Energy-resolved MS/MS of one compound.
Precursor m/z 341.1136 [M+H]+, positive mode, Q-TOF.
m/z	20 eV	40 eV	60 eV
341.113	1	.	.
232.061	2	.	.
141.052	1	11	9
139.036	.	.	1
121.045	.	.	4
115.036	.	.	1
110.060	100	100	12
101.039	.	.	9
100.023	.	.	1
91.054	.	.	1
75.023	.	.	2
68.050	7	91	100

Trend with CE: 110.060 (C6H8NO+) dominant early, 68.050 (C4H6N+) dominant late.
1. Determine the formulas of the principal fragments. 141.052 C8H7F2+; 110.060 C6H8NO+; 68.050 C4H6N+
2. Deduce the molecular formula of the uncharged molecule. C16H18F2N2O2S
3. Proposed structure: Cc1noc(C)c1CSCC(=O)NC(C)c1ccc(F)c(F)c1
